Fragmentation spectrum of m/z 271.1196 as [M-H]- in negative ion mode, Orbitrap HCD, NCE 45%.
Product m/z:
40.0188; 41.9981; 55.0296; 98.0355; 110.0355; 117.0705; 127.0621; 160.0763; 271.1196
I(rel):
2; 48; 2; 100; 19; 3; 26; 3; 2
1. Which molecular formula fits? C14H16N4O2
2. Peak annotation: 127.0621 C4H7N4O-; 110.0355 C4H4N3O-; 98.0355 C3H4N3O-; 41.9981 CNO-
3. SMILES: O=C(NCCc1n[nH]c(=O)[nH]1)C1CC1c1ccccc1
